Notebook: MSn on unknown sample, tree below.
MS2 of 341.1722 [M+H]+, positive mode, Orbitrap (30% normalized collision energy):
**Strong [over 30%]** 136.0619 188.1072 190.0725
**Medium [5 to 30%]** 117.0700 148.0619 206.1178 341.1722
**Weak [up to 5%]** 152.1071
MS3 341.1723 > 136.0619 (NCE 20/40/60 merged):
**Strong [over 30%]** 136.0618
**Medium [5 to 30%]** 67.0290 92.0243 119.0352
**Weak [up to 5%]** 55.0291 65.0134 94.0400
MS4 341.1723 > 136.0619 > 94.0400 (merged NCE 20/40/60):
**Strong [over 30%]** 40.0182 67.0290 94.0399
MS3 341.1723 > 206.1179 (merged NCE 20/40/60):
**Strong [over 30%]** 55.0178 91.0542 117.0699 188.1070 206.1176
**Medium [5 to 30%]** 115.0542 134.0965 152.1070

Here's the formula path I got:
C17H21N6O2+ -(C12H15NO2)-> C5H6N5+ -(CH2N2)-> C4H4N3+
C17H21N6O2+ -(C5H5N5)-> C12H16NO2+
- Anyone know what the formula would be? C17H20N6O2
- Assign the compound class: Organic acids and derivatives > Carboxylic acids and derivatives
- Write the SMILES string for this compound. O=C(CCNc1ncnc2nc[nH]c12)NC(CO)Cc1ccccc1
- Which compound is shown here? N-(1-hydroxy-3-phenylpropan-2-yl)-3-(9H-purin-6-ylamino)propanamide
